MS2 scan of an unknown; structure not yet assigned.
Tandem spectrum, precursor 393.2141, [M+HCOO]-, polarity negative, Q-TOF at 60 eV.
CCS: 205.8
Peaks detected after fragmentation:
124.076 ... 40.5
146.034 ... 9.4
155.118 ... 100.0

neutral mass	348.2161
formula	C18H28N4O3
rdbe	7
smiles	c1cc(OCCC)ncc1CNC(=O)NC1CCC(C(=O)NC)CC1
name	N-methyl-4-({[(6-propoxypyridin-3-yl)methyl]carbamoyl}amino)cyclohexane-1-carboxamide
